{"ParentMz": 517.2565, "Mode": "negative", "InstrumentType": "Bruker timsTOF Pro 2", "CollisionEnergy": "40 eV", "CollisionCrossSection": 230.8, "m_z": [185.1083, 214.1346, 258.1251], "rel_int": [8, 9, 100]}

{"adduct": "[2M-H]-", "formula": "C14H17N3O2", "rdbe": "8", "smiles": "O=C(O)C1C2CCN(c3cc(C4CC4)ncn3)CC21"}
